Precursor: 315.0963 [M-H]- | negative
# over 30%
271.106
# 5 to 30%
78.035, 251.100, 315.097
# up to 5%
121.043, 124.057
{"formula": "C14H15F3N2O3", "fragments": "271.106 C13H14F3N2O-; 251.100 C13H13F2N2O-; 78.035 C5H4N-", "rdbe": "7", "smiles": "O=C(NC1CCCC(C(F)(F)F)C1)c1ccc(C(=O)O)nc1", "name": "5-{[3-(trifluoromethyl)cyclohexyl]carbamoyl}pyridine-2-carboxylic acid", "instrument": "Bruker timsTOF Pro 2", "collision_energy": "20/40/60 eV combined", "ccs": "168.9"}
